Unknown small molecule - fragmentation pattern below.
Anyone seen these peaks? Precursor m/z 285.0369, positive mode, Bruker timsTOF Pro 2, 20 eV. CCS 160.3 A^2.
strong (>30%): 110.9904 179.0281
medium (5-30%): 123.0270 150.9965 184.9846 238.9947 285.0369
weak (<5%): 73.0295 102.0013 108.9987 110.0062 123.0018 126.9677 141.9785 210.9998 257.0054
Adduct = [M+H]+
Precursor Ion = C11H13N2O3S2+
Neutral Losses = C2H6O (ethanol) to 238.9947
Formula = C11H12N2O3S2
Rdbe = 7
Groups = ester; thioether; thiophene
Smiles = CCOC(=O)C(C)Sc1nnc(-c2cccs2)o1
